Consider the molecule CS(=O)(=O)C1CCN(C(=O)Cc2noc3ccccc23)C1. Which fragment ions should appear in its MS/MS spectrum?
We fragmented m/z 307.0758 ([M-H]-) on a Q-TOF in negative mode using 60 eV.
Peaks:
#mass/charge	I %
118.0298	100
78.9864	76
63.9628	52
92.0271	19
90.0349	18
118.0371	14
144.0623	9
159.0572	6
